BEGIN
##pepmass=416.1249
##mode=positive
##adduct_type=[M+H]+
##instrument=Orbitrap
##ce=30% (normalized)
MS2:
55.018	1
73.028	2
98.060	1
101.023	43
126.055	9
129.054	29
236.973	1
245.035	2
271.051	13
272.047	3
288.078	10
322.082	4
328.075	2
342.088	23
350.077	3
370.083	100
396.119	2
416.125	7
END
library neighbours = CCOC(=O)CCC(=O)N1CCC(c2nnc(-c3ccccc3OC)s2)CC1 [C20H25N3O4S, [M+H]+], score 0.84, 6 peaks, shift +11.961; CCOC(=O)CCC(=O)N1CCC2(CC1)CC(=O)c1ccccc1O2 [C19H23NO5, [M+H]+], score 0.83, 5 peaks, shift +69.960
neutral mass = 415.1177
formula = C18H20F3N3O3S
fragments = 370.083 C16H15F3N3O2S+; 342.088 C15H15F3N3OS+; 126.055 C6H8NO2+
smiles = C1CN(C(=O)CCC(=O)OCC)CCN1c1nc2c(C(F)(F)F)cccc2s1
